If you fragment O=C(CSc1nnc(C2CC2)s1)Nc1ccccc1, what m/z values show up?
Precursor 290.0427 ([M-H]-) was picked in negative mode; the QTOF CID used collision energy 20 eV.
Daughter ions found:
156.990 <1000>; 216.060 <861>; 290.041 <77>; 117.045 <51>; 171.005 <48>
CCS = 168.9
